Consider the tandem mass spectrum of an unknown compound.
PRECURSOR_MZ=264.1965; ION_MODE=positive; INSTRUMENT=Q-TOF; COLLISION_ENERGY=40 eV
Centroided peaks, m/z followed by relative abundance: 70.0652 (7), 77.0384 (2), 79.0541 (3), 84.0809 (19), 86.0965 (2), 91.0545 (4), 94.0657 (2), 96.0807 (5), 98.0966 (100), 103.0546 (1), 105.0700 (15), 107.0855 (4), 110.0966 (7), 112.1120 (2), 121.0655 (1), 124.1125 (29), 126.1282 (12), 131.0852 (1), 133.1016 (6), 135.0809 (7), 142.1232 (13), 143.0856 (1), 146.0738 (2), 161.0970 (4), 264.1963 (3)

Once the [M+H]+ adduct is accounted for, M = 264.1965 - 1.0073 = 263.1892 Da.
10 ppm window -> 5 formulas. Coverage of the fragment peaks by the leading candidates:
C9H25N7S 0.0 ppm, 73%
C16H25NO2 +2.6 ppm, 100%
C9H22FN7O +8.5 ppm, 84%
The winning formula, C16H25NO2, shows a +2.6 ppm deviation and RDBE 5.
Annotated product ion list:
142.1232 C8H16NO+, loss of C8H10O
135.0809 C9H11O+, loss of C7H15NO
126.1282 C8H16N+, loss of C8H10O2
124.1125 C8H14N+, loss of C8H12O2
105.0700 C8H9+, loss of C8H17NO2
98.0966 C6H12N+, loss of C10H14O2
84.0809 C5H10N+, loss of C11H16O2; tetrahydropyridinium (piperidine type)
Fragment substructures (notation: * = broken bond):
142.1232 *CC(O)CN1CCCCC1
135.0809 *COc1ccc(C)c(C)c1
126.1282 *CC(*)CN1CCCCC1
124.1125 *CC(*)CN1CCCCC1
Result: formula C16H25NO2, SMILES C1CCCCN1CC(O)COc1ccc(C)c(C)c1
